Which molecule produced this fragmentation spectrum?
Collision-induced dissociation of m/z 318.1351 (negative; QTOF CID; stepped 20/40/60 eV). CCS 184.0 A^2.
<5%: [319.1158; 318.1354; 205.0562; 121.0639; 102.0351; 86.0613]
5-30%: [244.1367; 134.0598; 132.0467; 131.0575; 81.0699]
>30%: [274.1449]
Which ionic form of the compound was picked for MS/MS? [M-H]-. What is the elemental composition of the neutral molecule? C17H21NO5. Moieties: carboxylic acid, amide, methoxy, benzene ring. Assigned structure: C1CC2(CCO1)CC2C(=O)NCc1ccc(C(=O)O)c(OC)c1. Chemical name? 2-methoxy-4-[({6-oxaspiro[2.5]octan-1-yl}formamido)methyl]benzoic acid.
